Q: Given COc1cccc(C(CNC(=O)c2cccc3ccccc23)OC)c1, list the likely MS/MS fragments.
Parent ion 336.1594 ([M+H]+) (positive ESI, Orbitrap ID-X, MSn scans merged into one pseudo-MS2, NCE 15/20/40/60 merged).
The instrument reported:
Big peaks [over 30%] at m/z 145.0646 155.0490 304.1332.
Mid-size peaks [5 to 30%] at m/z 51.0229 75.0228 77.0385 95.0491 117.0697 126.0463 127.0541.
Small peaks [up to 5%] at m/z 53.0385 91.0541 115.0541.
